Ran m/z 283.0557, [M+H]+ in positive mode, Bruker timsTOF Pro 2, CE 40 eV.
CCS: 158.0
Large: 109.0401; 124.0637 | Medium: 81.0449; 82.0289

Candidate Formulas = C8H10F3N4O2P (-3.3 ppm), C12H11FN2O3S (+3.5 ppm), C8H15F4O2PS (+6.3 ppm); 55 CHNOPSFCl formulas within 10 ppm
Formula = C12H11FN2O3S
Groups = methoxy; sulfonamide; benzene ring; pyridine; aryl fluoride
Smiles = COc1ccc(NS(=O)(=O)c2ccccc2F)cn1
